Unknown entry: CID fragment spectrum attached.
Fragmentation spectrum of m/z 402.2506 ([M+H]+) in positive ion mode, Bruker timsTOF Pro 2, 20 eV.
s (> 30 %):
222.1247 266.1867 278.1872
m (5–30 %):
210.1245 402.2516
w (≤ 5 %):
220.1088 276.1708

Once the [M+H]+ adduct is accounted for, M = 402.2506 - 1.0073 = 401.2433 Da.
46 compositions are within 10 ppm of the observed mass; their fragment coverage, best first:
C21H31N5O3 +1.6 ppm, 100%
C19H33F2N5S +2.1 ppm, 100%
C16H32ClN9O +3.7 ppm, 100%
Candidate C21H31N5O3 preferred (+1.6 ppm, RDBE 9); candidates such as C19H33F2N5S achieve the same coverage only with more heteroatom kinds.
Product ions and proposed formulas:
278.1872 C15H24N3O2+, loss of C6H8N2O
266.1867 C14H24N3O2+, loss of C7H8N2O
222.1247 C11H16N3O2+, loss of C10H16N2O
210.1245 C10H16N3O2+, loss of C11H16N2O
Observed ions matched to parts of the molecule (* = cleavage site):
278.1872 *CC1CC(=O)N(C(C)(C)C)C1c1cnn(CCOC)c1
266.1867 *C1CC(=O)N(C(C)(C)C)C1c1cnn(CCOC)c1
222.1247 *CC1CC(=O)N(*)C1c1cnn(CCOC)c1
210.1245 *C1CC(=O)N(*)C1c1cnn(CCOC)c1
In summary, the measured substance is COCCn1cc(C2C(CNC(=O)c3cccn3C)CC(=O)N2C(C)(C)C)cn1, of composition C21H31N5O3.
